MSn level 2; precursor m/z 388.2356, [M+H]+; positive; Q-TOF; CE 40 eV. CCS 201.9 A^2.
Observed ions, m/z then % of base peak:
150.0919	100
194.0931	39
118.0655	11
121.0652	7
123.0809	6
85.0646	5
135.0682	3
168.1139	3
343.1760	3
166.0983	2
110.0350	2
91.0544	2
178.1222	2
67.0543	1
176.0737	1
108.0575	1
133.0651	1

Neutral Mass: 387.2270
Formula: C20H29N5O3
Precursor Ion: C20H30N5O3+
Fragments: 194.0931 C9H12N3O2+, 150.0919 C9H12NO+, 118.0655 C8H8N+
Groups: methoxy; tertiary amine; urea; benzene ring; pyrazole
Smiles: COc1cccc(C(CNC(=O)Nc2cnn(CC3CCCO3)c2)N(C)C)c1
Name: 1-[2-(dimethylamino)-2-(3-methoxyphenyl)ethyl]-3-{1-[(oxolan-2-yl)methyl]-1H-pyrazol-4-yl}urea
